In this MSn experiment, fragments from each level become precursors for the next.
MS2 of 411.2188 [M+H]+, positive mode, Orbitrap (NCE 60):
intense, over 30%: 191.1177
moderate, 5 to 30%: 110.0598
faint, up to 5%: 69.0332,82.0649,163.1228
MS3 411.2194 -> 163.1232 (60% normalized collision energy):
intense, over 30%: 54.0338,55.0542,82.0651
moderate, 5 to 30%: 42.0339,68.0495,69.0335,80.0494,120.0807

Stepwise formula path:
C23H28FN4O2+ -(C13H13FN2O2)-> C10H15N2+
- Assigned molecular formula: C23H27FN4O2
- Proper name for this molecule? risperidone
- Best-matching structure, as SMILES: Cc1nc2n(c(=O)c1CCN1CCC(c3noc4cc(F)ccc34)CC1)CCCC2
